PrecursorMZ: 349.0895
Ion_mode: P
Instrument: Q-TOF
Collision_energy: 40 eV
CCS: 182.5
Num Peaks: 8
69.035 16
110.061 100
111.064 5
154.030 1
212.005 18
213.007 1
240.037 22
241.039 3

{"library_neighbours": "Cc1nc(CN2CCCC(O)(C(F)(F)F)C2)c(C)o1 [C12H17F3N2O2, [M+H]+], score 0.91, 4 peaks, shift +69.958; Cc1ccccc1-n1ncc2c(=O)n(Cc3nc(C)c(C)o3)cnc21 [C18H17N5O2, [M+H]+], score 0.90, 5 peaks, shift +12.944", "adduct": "[M+H]+", "formula": "C16H17ClN4OS", "precursor_ion": "C16H18ClN4OS+", "smiles": "CCn1c(SCc2nc(C)oc2C)nnc1-c1cccc(Cl)c1"}
